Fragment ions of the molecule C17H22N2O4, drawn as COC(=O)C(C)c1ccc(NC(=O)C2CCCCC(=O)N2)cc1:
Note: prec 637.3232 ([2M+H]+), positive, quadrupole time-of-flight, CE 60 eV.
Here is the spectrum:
69.071 10 C5H9+
84.081 14 C5H10N+
112.076 100 C6H10NO+
180.103 25 C10H14NO2+
259.145 4 C15H19N2O2+
319.165 5 C17H23N2O4+
CCS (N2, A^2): 247.3
